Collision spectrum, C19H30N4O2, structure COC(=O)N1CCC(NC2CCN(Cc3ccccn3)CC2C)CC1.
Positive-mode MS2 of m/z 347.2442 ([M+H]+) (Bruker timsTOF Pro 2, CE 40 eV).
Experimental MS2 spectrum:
| m/z | rel. int. |
|---|---|
| 69.070 | 4 |
| 82.065 | 17 |
| 92.049 | 17 |
| 93.058 | 8 |
| 94.065 | 7 |
| 96.081 | 18 |
| 97.089 | 40 |
| 110.097 | 7 |
| 121.077 | 79 |
| 133.077 | 4 |
| 158.097 | 8 |
| 160.112 | 5 |
| 172.112 | 6 |
| 189.140 | 100 |
| 234.070 | 22 |
